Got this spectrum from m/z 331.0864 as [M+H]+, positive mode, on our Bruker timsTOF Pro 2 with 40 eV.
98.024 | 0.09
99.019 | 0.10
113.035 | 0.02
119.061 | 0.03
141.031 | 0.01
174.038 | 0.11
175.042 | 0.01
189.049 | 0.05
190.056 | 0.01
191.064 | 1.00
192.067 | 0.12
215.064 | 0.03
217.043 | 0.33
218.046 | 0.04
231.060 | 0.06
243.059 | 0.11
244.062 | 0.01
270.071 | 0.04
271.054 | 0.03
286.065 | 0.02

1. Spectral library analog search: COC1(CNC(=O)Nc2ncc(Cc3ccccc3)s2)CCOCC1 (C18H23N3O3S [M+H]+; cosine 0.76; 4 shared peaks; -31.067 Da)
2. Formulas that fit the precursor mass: C15H14N4O3S (+1.4 ppm), C15H12ClFN6 (-1.4 ppm), C8H17ClFN6O3P (+5.7 ppm), C11H14N4O8 (-6.2 ppm); 84 CHNOPSFCl formulas within 10 ppm
3. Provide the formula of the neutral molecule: C15H14N4O3S
4. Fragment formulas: 243.059 C13H11N2OS+; 231.060 C12H11N2OS+; 217.043 C11H9N2OS+; 191.064 C10H11N2S+; 189.049 C10H9N2S+; 174.038 C10H8NS+; 99.019 C3H3N2O2+; 98.024 C4H4NO2+
5. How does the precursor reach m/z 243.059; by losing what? C2H4N2O2
6. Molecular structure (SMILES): Cc1csc(-c2cccc(NC(=O)CC3NC(=O)NC3=O)c2)n1
7. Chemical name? 2-(2,5-dioxoimidazolidin-4-yl)-N-[3-(4-methyl-1,3-thiazol-2-yl)phenyl]acetamide
